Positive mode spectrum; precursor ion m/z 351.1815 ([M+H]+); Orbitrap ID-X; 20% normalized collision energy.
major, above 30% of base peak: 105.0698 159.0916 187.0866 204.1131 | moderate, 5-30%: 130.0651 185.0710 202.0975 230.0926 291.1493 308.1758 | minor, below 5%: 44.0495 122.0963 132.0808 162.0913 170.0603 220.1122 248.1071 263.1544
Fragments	291.1493 C19H19N2O+, 230.0926 C12H12N3O2+, 204.1131 C11H14N3O+, 202.0975 C11H12N3O+, 187.0866 C11H11N2O+, 159.0916 C10H11N2+, 130.0651 C9H8N+, 105.0698 C8H9+
Diagnostic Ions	159.0916 = tryptophan immonium, 130.0651 = indolylmethyl (quinolinium)
Formula	C20H22N4O2
Groups	amide; urea; benzene ring; indole
Smiles	c1ccccc1C(C)NC(=O)C(Cc1c[nH]c2ccccc12)NC(N)=O
